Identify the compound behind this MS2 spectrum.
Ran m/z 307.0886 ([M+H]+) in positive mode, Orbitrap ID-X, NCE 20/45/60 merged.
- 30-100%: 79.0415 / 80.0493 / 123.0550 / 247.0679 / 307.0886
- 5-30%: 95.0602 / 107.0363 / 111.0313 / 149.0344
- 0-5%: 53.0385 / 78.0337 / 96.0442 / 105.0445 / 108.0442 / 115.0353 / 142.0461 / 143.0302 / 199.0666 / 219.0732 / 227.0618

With [M+H]+ as the ion type, we get M = 307.0886 - 1.0073 = 306.0813.
35 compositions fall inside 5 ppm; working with C15H12F2N2O3 (-0.9 ppm; RDBE 10).
Diagnostic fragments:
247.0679 C13H9F2N2O+, loss of acetic acid (C2H4O2)
123.0550 C6H7N2O+, loss of C9H6F2O2
95.0602 C5H7N2+, loss of C10H6F2O3
80.0493 C5H6N+, loss of C10H7F2NO3
79.0415 C5H5N+, loss of C10H8F2NO3
Fragment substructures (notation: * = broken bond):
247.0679 *C(NC(=O)c1ccncc1)c1ccc(F)cc1F
123.0550 *NC(=O)c1ccncc1
80.0493 *c1ccncc1
79.0415 *c1ccncc1
Conclusion: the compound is O=C(O)CC(NC(=O)c1ccncc1)c1ccc(F)cc1F, formula C15H12F2N2O3.
